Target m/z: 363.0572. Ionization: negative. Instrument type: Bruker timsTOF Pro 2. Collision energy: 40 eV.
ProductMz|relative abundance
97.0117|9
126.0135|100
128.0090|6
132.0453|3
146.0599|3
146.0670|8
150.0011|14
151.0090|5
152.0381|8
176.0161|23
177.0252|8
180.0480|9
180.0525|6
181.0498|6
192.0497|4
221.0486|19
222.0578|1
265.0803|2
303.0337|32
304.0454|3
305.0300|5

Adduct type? [M-H]-
What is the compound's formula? C17H17ClN2O3S
Output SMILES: O=C1C(N(C)Cc2csc(C(=O)O)c2)CCN1c1ccccc1Cl
